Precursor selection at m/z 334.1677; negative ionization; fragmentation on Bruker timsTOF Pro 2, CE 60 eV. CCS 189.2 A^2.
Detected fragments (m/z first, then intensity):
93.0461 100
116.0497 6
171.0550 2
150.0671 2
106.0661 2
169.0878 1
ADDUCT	[M-H]-
FORMULA	C19H21N5O
PRECURSOR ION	C19H20N5O-
FRAGMENTS	93.0461 C5H5N2-
GROUPS	amide, benzene ring, pyrazole
SMILES	CCCc1c(NC(=O)c2ccnnc2C)cnn1-c1ccc(C)cc1
